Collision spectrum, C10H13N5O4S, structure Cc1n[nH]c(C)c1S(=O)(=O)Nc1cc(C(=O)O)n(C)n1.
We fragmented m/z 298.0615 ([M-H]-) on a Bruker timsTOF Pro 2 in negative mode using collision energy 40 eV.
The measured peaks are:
intense [over 30%]: 77.965, 174.034
moderate [5 to 30%]: 95.060
faint [up to 5%]: 94.053, 158.017
Ion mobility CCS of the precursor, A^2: 175.7
